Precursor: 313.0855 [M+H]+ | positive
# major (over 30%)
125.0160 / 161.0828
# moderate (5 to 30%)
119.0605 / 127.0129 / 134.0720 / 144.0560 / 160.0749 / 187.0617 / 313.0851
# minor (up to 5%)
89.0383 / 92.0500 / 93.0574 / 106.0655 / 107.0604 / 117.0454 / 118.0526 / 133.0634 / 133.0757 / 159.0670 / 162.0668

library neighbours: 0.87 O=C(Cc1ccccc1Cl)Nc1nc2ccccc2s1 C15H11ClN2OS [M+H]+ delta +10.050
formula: C16H13ClN4O
smiles: O=C(Cc1cccc(Cl)c1)Nc1cccc(-c2nnc[nH]2)c1
instrument: Bruker timsTOF Pro 2
collision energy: 40 eV
ccs: 181.6
